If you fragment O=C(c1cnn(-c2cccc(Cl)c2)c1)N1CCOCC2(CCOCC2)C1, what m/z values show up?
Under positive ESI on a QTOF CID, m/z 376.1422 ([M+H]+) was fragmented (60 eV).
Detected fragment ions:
205.0174 -> 999, 150.0115 -> 213, 142.0534 -> 151, 111.0003 -> 108, 138.0111 -> 99, 177.0221 -> 75, 178.0059 -> 71, 149.0157 -> 55, 163.0068 -> 52, 123.0002 -> 50, 179.0033 -> 45
CCS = 189.9
